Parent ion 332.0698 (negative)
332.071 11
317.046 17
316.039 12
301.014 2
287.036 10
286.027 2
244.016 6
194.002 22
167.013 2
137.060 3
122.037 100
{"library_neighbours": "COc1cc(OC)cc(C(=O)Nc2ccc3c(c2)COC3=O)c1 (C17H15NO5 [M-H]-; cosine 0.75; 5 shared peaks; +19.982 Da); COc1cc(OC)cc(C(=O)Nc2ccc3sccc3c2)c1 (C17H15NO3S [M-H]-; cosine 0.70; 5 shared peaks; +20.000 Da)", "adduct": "[M-H]-", "neutral_mass": "333.0768", "formula": "C17H16ClNO4", "fragments": "317.046 C16H12ClNO4-; 316.039 C16H11ClNO4-; 287.036 C15H10ClNO3-; 244.016 C13H7ClNO2-; 194.002 C9H5ClNO2-", "rdbe": "10", "smiles": "COc1cc(OC)cc(C(=O)Nc2cc(Cl)cc3c2OCC3)c1", "instrument": "Bruker timsTOF Pro 2", "collision_energy": "40 eV", "ccs": "183.7"}
